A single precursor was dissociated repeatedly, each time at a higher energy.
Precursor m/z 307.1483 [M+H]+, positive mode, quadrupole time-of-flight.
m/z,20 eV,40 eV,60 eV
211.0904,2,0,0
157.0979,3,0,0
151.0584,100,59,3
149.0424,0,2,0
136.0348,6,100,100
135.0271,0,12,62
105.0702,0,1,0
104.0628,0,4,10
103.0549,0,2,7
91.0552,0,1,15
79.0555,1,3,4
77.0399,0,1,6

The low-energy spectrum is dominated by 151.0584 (C9H11S+), the high-energy spectrum by 136.0348 (C8H8S+).
fragments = 151.0584 C9H11S+, 136.0348 C8H8S+, 135.0271 C8H7S+, 91.0552 C7H7+
formula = C16H22N2O2S
name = 3-[(1S,4R)-4-(hydroxymethyl)cyclopent-2-en-1-yl]-1-[(1R)-1-[2-(methylsulfanyl)phenyl]ethyl]urea
smiles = C(O)C1C=CC(NC(=O)NC(C)c2ccccc2SC)C1
